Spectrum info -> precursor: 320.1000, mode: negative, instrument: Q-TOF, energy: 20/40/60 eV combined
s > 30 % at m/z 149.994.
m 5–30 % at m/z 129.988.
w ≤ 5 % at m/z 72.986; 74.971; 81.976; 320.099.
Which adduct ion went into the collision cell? [M-H]-
Formulas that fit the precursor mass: C11H17F2N5O2S (+0.5 ppm), C10H22ClF2N3O2S (-5.2 ppm), C9H16F5N5S (+8.2 ppm); 53 CHNOPSFCl formulas within 10 ppm
What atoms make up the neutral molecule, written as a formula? C11H17F2N5O2S
Main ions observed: 149.994 C3H2F2N3S-, 129.988 C3HFN3S-
Molecule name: N-tert-butyl-2-({[5-(difluoromethyl)-1,3,4-thiadiazol-2-yl]carbamoyl}amino)propanamide
Give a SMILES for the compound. CC(NC(=O)Nc1nnc(C(F)F)s1)C(=O)NC(C)(C)C
